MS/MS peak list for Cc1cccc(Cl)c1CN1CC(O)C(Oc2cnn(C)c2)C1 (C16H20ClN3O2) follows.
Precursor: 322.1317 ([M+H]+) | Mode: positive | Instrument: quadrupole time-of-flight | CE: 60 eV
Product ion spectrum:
77.0393 0.29; 102.0470 0.04; 103.0550 0.55; 139.0317 1.00
